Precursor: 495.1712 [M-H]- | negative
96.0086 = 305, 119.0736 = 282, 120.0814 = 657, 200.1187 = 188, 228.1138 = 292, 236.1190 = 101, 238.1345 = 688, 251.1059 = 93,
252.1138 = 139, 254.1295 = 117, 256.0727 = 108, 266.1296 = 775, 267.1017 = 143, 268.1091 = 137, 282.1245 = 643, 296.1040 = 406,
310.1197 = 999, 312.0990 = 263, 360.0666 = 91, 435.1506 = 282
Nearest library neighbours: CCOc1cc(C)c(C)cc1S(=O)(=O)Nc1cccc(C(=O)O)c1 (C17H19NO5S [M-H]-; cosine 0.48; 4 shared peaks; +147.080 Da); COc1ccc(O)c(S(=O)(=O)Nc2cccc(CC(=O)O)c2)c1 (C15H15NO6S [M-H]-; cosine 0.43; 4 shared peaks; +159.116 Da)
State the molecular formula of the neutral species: C25H28N4O5S
Top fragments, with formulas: 310.1197 C17H16N3O3-; 266.1296 C16H16N3O-; 238.1345 C15H16N3-
Q: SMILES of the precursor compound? CCCc1nn2c(c1-c1ccc(OC)c(S(=O)(=O)Nc3ccc(CC)cc3)c1)NC(=O)CCC2=O
Instrument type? Orbitrap ID-X
CE: NCE 60%
